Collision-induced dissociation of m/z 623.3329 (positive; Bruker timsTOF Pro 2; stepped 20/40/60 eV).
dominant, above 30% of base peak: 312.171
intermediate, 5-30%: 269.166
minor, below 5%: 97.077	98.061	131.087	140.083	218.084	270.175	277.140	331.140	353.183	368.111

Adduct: [2M+H]+
Formula: C18H21N3O2
Smiles: Cn1cc(NC(=O)CC2CCCc3ccccc32)cc1C(N)=O
